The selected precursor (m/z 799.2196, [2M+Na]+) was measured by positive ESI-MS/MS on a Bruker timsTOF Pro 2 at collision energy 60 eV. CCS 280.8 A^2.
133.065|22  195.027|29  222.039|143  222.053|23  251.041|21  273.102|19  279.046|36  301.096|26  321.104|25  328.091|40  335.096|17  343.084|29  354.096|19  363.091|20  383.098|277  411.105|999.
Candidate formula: C19H15F3N4O2
Structure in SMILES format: c1cccc(-n2cc(C(=O)NC3CCOc4ccccc43)nn2)c1C(F)(F)F
Can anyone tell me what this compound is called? N-(3,4-dihydro-2H-1-benzopyran-4-yl)-1-[2-(trifluoromethyl)phenyl]-1H-1,2,3-triazole-4-carboxamide
